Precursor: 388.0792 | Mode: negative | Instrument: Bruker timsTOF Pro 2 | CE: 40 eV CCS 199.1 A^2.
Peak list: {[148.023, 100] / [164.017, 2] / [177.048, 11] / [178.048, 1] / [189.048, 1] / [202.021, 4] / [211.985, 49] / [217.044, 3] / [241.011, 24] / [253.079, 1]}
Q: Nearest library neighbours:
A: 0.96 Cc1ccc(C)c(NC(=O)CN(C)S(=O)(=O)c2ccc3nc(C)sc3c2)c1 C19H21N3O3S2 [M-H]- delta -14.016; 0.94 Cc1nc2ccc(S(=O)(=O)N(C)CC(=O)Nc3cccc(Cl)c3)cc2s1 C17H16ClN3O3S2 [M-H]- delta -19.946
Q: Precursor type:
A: [M-H]-
Q: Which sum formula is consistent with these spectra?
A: C18H19N3O3S2
Q: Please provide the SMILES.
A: N(C(=O)CN(C)S(=O)(=O)c1ccc2nc(C)sc2c1)c1ccc(C)cc1
